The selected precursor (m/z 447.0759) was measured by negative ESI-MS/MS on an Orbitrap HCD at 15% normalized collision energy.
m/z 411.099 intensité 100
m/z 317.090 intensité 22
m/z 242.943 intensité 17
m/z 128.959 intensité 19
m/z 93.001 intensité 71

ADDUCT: [M+Cl]-
FORMULA: C19H19F3N2O3S
NEUTRAL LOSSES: ClH (hydrogen chloride) to 411.099
SMILES: c1cccc(C(F)(F)F)c1C(=O)Nc1ccc2c(c1)CCCN2S(=O)(=O)CC
